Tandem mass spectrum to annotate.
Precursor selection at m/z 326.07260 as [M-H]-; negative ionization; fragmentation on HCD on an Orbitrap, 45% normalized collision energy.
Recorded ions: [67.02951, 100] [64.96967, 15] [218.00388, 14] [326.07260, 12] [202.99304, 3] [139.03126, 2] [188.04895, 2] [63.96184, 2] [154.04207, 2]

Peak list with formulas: 67.02951 C3H3N2-; 64.96967 HO2S-
What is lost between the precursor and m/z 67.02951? C11H14ClNO2S
What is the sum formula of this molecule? C14H18ClN3O2S
Please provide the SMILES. Cc1cc(S(=O)(=O)NCCCn2ccnc2)c(C)cc1Cl
